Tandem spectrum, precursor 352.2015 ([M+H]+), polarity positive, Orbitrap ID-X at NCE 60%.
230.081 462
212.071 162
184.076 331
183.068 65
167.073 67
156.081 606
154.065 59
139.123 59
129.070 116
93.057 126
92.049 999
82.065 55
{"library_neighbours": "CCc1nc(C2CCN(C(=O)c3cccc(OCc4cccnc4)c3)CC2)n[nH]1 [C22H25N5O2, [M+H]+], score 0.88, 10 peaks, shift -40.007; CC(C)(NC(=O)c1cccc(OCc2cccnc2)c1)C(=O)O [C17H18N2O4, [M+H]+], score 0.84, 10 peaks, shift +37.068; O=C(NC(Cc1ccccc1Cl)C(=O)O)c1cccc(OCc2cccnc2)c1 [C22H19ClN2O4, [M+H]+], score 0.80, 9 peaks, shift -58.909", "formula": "C21H25N3O2", "fragments": "184.076 C12H10NO+; 156.081 C11H10N+; 92.049 C6H6N+", "rdbe": "11", "groups": "amide; secondary amine; benzene ring; pyridine; pyrrolidine", "smiles": "C1NCC2CCN(C(=O)c3cccc(OCc4cccnc4)c3)CCC12"}
